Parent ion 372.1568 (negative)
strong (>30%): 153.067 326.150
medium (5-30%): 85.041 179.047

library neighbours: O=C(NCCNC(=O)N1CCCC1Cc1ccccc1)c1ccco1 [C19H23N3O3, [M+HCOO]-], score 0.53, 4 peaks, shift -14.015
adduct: [M+HCOO]-
neutral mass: 327.1583
candidate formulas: C18H21N3O3 (+0.9 ppm), C16H23F2N3S (+1.6 ppm), C13H24F3N3OS (-1.9 ppm), C15H28ClF2NS (-4.0 ppm), C10H26ClN7OS (-6.8 ppm); 37 CHNOPSFCl formulas within 10 ppm
formula: C18H21N3O3
fragments: 326.150 C18H20N3O3-; 179.047 C8H7N2O3-; 153.067 C7H9N2O2-; 85.041 C3H5N2O-
rdbe: 10
smiles: O=C(NCCNC(=O)c1ccco1)NCC1CC1c1ccccc1
instrument: Bruker timsTOF Pro 2
collision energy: 20/40/60 eV combined
ccs: 192.1
